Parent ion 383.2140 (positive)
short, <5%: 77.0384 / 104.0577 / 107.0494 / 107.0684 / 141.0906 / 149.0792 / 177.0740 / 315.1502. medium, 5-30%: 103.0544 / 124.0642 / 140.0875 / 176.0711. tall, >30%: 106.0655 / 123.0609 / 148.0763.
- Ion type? [M+H]+
- Empirical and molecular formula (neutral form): C23H27FN2O2
- Which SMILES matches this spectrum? CC(=O)Nc1ccc(CC(=O)N(CCc2ccc(F)cc2)C2CCCC2)cc1
- Which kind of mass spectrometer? Bruker timsTOF Pro 2
- Which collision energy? 40 eV
- CCS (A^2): 197.5
